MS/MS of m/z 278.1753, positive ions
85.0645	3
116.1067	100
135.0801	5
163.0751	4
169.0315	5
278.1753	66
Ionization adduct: [M+H]+. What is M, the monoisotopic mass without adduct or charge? 277.1678. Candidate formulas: C16H23NO3 (+0.8 ppm), C13H24FNO4 (-3.3 ppm), C11H24ClN5O (+3.9 ppm); 6 CHNOPSFCl formulas within 5 ppm. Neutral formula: C16H23NO3. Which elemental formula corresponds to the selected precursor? C16H24NO3+. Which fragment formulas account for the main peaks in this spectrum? 163.0751 C10H11O2+, 135.0801 C9H11O+, 116.1067 C6H14NO+, 85.0645 C5H9O+. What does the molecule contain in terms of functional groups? amide; methoxy; benzene ring. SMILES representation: COc1cccc(CCC(=O)N(C)CC2CCCO2)c1. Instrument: Orbitrap ID-X. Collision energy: NCE 20.
